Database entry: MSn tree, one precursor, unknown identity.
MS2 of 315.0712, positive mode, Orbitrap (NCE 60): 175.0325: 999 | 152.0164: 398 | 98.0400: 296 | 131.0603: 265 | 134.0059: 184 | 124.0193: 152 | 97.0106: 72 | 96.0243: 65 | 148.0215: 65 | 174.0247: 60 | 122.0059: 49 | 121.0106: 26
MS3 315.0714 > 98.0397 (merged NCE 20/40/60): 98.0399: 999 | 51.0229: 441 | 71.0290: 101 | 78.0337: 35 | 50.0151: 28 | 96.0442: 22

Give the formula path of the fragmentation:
C15H12FN4OS+ -(C10H7N3OS)-> C5H5FN+
Give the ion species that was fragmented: [M+H]+
Neutral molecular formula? C15H11FN4OS
Top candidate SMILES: O=C(NCc1nccnc1-c1cccs1)c1ccncc1F
